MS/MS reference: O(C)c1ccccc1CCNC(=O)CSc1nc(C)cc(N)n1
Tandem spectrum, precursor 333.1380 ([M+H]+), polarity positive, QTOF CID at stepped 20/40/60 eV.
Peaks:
strong: 154.044, 182.040
medium: 95.061
weak: 135.081, 333.139
